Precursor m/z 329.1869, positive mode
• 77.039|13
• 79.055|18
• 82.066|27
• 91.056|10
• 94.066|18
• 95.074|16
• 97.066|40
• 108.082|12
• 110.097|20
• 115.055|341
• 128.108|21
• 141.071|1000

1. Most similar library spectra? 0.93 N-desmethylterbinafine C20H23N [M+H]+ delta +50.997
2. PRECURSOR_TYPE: [M+H]+
3. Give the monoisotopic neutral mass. 328.1787
4. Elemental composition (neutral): C19H24N2O3
5. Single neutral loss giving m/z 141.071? C8H16N2O3
6. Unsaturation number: 9
7. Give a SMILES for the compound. CN(CC1(O)CCOCC1)C(=O)NCc1ccc2ccccc2c1
8. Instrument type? Bruker timsTOF Pro 2
9. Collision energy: 60 eV
10. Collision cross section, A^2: 184.6
